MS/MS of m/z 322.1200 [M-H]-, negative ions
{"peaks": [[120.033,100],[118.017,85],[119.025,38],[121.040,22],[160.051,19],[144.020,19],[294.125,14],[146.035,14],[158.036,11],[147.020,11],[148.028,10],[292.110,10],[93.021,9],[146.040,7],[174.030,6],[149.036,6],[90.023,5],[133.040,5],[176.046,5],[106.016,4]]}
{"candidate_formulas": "C18H17N3O3 (+0.9 ppm), C11H22FN5OS2 (+7.1 ppm), C10H18FN5O6 (+9.8 ppm); 44 CHNOPSFCl formulas within 10 ppm", "formula": "C18H17N3O3", "smiles": "N1(C(=O)c2cnc3c(c2)NC(=O)CO3)CCC(c2ccccc2)C1", "instrument": "Bruker timsTOF Pro 2", "collision_energy": "60 eV", "ccs": "186.6"}
